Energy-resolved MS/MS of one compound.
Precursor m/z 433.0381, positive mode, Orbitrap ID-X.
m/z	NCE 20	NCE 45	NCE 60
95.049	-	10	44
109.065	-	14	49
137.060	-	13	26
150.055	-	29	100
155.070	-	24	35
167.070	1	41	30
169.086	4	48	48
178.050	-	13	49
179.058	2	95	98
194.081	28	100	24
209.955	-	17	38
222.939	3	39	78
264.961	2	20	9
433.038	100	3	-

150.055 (C8H8NO2+) becomes the base peak at high energy, while 433.038 (C19H18BrN2O5+) holds that role at low energy.
- Which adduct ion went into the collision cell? [M+H]+
- Assign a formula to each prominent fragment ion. 264.961 C10H6BrN2O2+; 222.939 C9H4BrO2+; 209.955 C8H5BrNO+; 194.081 C10H12NO3+; 179.058 C9H9NO3+; 178.050 C9H8NO3+; 169.086 C9H13O3+; 167.070 C9H11O3+
- Formula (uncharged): C19H17BrN2O5
- Deduced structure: COc1cc(OC)c(C=NNC(=O)c2cc3cc(Br)ccc3o2)c(OC)c1
